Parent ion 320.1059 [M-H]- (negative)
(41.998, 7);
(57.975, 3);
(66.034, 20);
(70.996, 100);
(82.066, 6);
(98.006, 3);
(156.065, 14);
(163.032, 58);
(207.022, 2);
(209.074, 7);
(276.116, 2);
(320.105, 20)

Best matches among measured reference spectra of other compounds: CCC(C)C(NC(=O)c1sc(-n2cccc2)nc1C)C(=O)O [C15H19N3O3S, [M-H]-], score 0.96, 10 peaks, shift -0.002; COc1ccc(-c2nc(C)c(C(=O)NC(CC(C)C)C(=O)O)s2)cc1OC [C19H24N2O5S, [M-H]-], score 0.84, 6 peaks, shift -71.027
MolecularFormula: C15H19N3O3S
Assign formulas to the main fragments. 163.032 C8H7N2S-; 156.065 C7H10NO3-; 66.034 C4H4N-
Rings/DBs: 8
Structural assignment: Cc1nc(-n2cccc2)sc1C(=O)NC(CC(C)C)C(=O)O
What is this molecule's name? EiM08-09945
MS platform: Orbitrap ID-X, MSn scans merged into one pseudo-MS2
Collision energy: NCE 20/30/40/60 merged
